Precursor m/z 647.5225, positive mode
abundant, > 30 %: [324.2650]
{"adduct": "[2M+H]+", "neutral_mass": "323.2573", "formula": "C18H33N3O2", "fragments": "324.2650 C18H34N3O2+", "instrument": "Bruker timsTOF Pro 2", "collision_energy": "40 eV", "ccs": "273.0"}
